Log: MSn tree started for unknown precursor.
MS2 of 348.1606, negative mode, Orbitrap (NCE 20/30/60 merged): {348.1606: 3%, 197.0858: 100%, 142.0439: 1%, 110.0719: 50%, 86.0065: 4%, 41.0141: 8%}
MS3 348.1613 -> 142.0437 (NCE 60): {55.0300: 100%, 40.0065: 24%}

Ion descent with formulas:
C15H22N7OS- -(C10H14N4O)-> C5H8N3S-
1. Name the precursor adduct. [M-H]-
2. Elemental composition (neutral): C15H23N7OS
3. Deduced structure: CCc1nsc(N2CCN(C(=O)Nc3cn(C)nc3CC)CC2)n1
